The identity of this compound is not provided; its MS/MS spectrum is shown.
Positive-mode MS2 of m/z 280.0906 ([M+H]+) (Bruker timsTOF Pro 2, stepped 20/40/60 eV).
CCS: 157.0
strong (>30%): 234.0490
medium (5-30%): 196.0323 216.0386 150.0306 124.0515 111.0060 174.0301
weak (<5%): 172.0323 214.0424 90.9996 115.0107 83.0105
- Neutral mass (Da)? 279.0831
- What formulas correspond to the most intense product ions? 234.0490 C8H7F3N3O2+; 216.0386 C8H5F3N3O+; 111.0060 C3H2F3O+
- Neutral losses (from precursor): C2H6O (ethanol) to 234.0490
- Which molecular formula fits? C10H12F3N3O3
- What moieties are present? ester, amide, pyrazole, trifluoromethyl
- 2D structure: CCOC(=O)c1cn(C)nc1NC(=O)CC(F)(F)F
